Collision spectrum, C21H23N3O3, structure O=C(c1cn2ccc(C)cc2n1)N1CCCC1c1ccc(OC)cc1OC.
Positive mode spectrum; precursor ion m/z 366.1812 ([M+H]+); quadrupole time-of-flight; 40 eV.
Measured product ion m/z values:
121.065;34 "C8H9O+"|131.061;51 "C8H7N2+"|137.060;25 "C8H9O2+"|
159.056;1000 "C9H7N2O+"|160.089;28 "C9H10N3+"|176.084;41 "C9H10N3O+"|
191.107;96 "C12H15O2+"
